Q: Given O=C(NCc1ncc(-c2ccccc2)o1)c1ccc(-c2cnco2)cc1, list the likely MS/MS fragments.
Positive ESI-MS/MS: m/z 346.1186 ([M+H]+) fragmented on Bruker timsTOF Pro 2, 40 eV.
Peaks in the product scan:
>30%	172.0400 [C10H6NO2+]
5-30%	89.0398 [C7H5+] 103.0554 116.0509 [C8H6N+] 144.0453 [C9H6NO+]
<5%	117.0347 [C8H5O+] 158.0609 [C10H8NO+]
CCS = 190.5
